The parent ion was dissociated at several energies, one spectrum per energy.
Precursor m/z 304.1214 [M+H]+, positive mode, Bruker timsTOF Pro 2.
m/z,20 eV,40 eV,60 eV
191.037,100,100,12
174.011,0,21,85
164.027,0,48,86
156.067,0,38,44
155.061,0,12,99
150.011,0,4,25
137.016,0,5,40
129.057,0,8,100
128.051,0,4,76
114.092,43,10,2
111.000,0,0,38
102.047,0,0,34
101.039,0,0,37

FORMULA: C16H18ClN3O
SMILES: OC12CC1CCN(Cc1c[nH]nc1-c1cccc(Cl)c1)C2
